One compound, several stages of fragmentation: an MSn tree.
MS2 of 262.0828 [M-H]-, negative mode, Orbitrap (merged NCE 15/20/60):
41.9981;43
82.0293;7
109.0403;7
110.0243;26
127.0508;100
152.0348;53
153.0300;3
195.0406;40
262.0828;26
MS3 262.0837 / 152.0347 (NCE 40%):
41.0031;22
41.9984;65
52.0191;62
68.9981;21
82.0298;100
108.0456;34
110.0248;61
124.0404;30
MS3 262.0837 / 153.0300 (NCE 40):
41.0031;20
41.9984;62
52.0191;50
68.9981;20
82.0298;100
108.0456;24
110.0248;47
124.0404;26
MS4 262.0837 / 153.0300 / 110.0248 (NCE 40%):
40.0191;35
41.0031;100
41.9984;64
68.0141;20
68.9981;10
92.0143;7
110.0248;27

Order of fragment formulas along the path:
C12H12N3O4-, minus C6H7NO gives C6H5N2O3-, minus CHNO gives C5H4NO2-
Assigned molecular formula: C12H13N3O4. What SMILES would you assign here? C1CC(NC(=O)c2conc2C2CC2)C(=O)NC1=O.
